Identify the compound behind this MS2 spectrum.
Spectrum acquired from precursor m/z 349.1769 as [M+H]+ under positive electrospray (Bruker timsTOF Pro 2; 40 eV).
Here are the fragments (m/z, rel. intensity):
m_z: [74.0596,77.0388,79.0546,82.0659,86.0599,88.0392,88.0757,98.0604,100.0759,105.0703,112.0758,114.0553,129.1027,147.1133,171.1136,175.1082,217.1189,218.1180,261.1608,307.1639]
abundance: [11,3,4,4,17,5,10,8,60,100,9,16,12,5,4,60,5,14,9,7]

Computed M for [M+H]+: 349.1769 - 1.0073 = 348.1696
Candidates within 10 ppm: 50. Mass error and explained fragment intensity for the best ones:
C11H24N8O3S +1.2 ppm, 89%
C18H24N2O5 +3.2 ppm, 92%
C12H25N6O4P +6.1 ppm, 92%
Fragment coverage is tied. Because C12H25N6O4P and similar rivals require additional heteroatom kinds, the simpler C18H24N2O5 is chosen (+3.2 ppm; RDBE 8).
Product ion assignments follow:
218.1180 C13H16NO2+, loss of C5H9NO3
175.1082 C7H15N2O3+, loss of C11H10O2
129.1027 C6H13N2O+, loss of C12H12O4
114.0553 C5H8NO2+, loss of C13H17NO3
105.0703 C8H9+, loss of C10H16N2O5
100.0759 C5H10NO+, loss of C13H15NO4; methylene-morpholinium
88.0757 C4H10NO+, loss of C14H15NO4
86.0599 C4H8NO+, loss of C14H17NO4
74.0596 C3H8NO+, loss of C15H17NO4
Match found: C18H24N2O5 / CC(=O)N(CC(=O)O)CC1CN(C(=O)Cc2ccccc2C)CCO1
